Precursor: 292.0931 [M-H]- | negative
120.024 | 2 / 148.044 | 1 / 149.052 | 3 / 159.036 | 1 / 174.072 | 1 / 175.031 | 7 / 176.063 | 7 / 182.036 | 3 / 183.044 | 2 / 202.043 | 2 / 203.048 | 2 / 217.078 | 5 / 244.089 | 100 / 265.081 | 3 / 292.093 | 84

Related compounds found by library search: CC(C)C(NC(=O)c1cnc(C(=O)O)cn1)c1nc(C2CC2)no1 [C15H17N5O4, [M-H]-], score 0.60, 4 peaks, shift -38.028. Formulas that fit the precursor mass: C9H19F3NO4P (0.0 ppm), C14H16FN3OS (+1.9 ppm), C7H13F2N9S (+7.2 ppm), C14H13F2N3O2 (+9.5 ppm); 35 CHNOPSFCl formulas within 10 ppm. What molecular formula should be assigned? C14H16FN3OS. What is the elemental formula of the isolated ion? C14H15FN3OS-. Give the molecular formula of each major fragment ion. 244.089 C13H11FN3O-; 217.078 C12H10FN2O-; 176.063 C9H7FN3-. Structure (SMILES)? CSC(C)CC(=O)Nc1cnn(-c2ccccc2F)c1. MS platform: Bruker timsTOF Pro 2. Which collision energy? stepped 20/40/60 eV. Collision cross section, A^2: 172.4.
